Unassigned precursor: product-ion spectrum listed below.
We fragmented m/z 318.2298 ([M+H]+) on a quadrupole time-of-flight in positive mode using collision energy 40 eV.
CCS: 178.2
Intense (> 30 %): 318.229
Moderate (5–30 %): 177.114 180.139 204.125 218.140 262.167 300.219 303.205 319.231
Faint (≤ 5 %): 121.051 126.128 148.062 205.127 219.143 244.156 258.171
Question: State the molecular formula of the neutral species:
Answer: C17H27N5O
Question: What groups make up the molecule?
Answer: alcohol, aniline nitrogen
Question: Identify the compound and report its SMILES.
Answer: CC1(C)CC(O)CCN(c2ccc3nnc(C(C)(C)C)n3n2)C1
Question: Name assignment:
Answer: 1-{3-tert-butyl-[1,2,4]triazolo[4,3-b]pyridazin-6-yl}-6,6-dimethylazepan-4-ol
